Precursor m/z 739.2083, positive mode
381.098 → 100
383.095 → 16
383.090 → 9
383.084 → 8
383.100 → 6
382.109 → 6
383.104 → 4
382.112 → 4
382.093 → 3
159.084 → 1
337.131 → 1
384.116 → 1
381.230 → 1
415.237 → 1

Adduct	[2M+Na]+
Formula	C19H19ClN2O3
Instrument	Bruker timsTOF Pro 2
Collision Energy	40 eV
Ccs	261.0
